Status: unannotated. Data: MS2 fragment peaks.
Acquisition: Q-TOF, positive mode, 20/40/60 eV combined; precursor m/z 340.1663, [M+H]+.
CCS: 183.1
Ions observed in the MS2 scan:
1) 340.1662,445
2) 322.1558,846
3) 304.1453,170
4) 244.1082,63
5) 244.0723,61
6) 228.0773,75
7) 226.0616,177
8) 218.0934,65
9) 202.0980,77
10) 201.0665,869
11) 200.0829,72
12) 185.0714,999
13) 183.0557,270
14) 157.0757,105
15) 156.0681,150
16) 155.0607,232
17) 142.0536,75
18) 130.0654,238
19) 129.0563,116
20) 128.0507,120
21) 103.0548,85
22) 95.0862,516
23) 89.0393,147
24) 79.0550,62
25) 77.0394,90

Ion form [M+H]+; neutral M computed as 340.1663 - 1.0073 = 339.1590.
Candidates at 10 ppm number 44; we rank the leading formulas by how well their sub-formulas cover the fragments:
C10H23FN7O3P +1.8 ppm, 88%
C19H21N3O3 +2.2 ppm, 87%
C9H19F2N9O3 +3.3 ppm, 84%
C13H22N7O2P +5.2 ppm, 84%
C12H21N9OS +0.1 ppm, 82%
Tie-break: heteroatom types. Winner C19H21N3O3 (+2.2 ppm, RDBE 11); runner-up C10H23FN7O3P needs more element kinds.
Observed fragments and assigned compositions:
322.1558 C19H20N3O2+, loss of water (H2O)
201.0665 C11H9N2O2+, loss of C8H13NO
185.0714 C11H9N2O+, loss of C8H13NO2
183.0557 C11H7N2O+, loss of C8H15NO2
95.0862 C7H11+, loss of C12H11N3O3
Record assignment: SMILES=O=C(CC1=CCCCC1)NCc1cccc(-n2ccc(C(=O)O)n2)c1; formula=C19H21N3O3
